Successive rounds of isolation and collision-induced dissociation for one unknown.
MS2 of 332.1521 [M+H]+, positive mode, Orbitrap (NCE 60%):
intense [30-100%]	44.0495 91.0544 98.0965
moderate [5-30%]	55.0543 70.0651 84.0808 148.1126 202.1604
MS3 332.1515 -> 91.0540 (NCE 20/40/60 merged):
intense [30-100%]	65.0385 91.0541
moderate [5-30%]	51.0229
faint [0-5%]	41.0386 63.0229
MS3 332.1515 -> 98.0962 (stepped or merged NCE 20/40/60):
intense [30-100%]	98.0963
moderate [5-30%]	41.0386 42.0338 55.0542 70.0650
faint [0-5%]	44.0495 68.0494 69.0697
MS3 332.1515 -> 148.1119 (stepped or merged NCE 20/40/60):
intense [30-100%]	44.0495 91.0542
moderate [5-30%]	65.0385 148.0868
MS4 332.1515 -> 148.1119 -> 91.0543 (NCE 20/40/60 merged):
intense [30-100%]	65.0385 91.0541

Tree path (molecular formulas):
C18H23ClN3O+ -(C11H16ClN3O)-> C7H7+
C18H23ClN3O+ -(C12H11ClN2O)-> C6H12N+
C18H23ClN3O+ -(C8H9ClN2O)-> C10H14N+ -(C3H7N)-> C7H7+
- Candidate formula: C18H22ClN3O
- Can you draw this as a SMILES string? Clc1cnc(OC2CCN(CCCc3ccccc3)CC2)nc1
